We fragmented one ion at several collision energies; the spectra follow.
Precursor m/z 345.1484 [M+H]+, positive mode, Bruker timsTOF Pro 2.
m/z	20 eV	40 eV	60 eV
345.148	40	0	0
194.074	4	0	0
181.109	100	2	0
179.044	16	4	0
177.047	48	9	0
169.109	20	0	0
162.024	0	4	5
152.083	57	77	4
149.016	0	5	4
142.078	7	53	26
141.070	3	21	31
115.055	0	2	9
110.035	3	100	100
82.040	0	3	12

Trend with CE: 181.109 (C8H13N4O+) dominant early, 110.035 (C4H4N3O+) dominant late.
1. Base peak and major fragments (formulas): 181.109 C8H13N4O+, 177.047 C11H10Cl+, 169.109 C7H13N4O+, 152.083 C7H10N3O+, 142.078 C11H10+, 141.070 C11H9+, 110.035 C4H4N3O+, 82.040 C3H4N3+
2. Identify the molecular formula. C18H21ClN4O
3. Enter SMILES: CC(C)n1ccc(NC(=O)N2CC=C(c3cccc(Cl)c3)CC2)n1
